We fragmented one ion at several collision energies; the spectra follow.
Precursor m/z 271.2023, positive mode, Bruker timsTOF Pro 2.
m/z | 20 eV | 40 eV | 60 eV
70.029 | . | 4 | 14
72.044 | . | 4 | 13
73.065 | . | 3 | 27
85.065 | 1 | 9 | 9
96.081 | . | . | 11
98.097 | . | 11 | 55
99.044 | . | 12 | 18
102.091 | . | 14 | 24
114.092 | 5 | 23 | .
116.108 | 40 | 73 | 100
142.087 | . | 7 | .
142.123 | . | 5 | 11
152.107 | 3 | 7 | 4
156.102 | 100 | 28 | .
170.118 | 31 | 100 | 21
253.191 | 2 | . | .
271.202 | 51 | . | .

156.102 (C8H14NO2+) rules the low-energy spectrum, and 116.108 (C6H14NO+) rules the high-energy one.
ADDUCT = [M+H]+
FRAGMENTS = 170.118 C9H16NO2+; 156.102 C8H14NO2+; 142.123 C8H16NO+; 116.108 C6H14NO+; 114.092 C6H12NO+; 102.091 C5H12NO+; 99.044 C5H7O2+; 98.097 C6H12N+
FORMULA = C14H26N2O3
SMILES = CC1(C)CN(C(=O)CCNC(=O)C(C)(C)C)CCO1
